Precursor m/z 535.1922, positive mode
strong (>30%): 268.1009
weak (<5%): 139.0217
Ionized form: [2M+H]+
From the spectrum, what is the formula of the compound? C13H17NO3S
Q: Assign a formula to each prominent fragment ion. 268.1009 C13H18NO3S+, 139.0217 C7H7OS+
Write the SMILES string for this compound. Cc1cc(C(=O)N2CCC(C(=O)O)CC2)c(C)s1
Which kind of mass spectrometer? Bruker timsTOF Pro 2
Which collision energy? 20 eV
CCS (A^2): 229.4
